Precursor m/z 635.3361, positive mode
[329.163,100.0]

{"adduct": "[2M+Na]+", "formula": "C20H22N2O", "fragments": "329.163 C20H22N2NaO+", "instrument": "Bruker timsTOF Pro 2", "collision_energy": "40 eV", "ccs": "246.3"}
